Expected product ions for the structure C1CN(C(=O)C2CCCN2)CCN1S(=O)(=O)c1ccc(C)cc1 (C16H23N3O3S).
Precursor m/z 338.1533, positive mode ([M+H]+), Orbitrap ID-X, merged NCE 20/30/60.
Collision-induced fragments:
338.1535 41
241.1009 22
86.0835 3
85.0757 6
70.0649 100
